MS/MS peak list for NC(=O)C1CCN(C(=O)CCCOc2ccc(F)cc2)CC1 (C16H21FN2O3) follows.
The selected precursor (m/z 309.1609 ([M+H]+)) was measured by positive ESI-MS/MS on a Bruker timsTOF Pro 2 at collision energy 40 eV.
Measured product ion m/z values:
[112.0761,999]
[197.1290,918]
[84.0811,172]
[129.1026,96]
[110.0605,70]
[125.0402,59]
[127.0870,43]
[180.1021,42]
